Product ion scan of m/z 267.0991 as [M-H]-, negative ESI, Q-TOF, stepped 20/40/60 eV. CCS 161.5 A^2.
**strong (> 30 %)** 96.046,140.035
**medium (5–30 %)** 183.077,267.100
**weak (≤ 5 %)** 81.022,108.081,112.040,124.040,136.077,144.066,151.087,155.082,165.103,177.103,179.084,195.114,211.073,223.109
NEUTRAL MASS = 268.1059
PRECURSOR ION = C12H15N2O5-
FRAGMENTS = 183.077 C8H11N2O3-; 140.035 C6H6NO3-; 96.046 C5H6NO-
FORMULA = C12H16N2O5
RDBE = 6
GROUPS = carboxylic acid, amide, morpholine
SMILES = CCc1ocnc1C(=O)N1CCOC(CC(=O)O)C1
